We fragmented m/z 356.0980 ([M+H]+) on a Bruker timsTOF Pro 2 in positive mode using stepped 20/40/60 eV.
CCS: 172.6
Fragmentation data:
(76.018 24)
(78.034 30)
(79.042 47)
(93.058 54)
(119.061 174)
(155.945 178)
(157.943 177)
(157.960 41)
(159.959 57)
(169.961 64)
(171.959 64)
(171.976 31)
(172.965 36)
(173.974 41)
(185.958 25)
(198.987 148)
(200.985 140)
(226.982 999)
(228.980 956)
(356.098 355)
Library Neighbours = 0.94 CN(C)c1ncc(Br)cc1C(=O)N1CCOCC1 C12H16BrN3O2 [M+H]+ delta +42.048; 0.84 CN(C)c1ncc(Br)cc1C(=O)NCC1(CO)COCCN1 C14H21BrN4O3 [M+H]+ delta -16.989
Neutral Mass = 355.0895
Formula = C15H22BrN3O2
Precursor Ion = C15H23BrN3O2+
Fragments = 226.982 C8H8BrN2O+, 198.987 C7H8BrN2+, 169.961 C6H5BrN+, 155.945 C5H3BrN+, 119.061 C7H7N2+
Groups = amide, methoxy, pyridine, aryl bromide
Smiles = COC1CCCN(C(=O)c2cc(Br)cnc2N(C)C)CC1
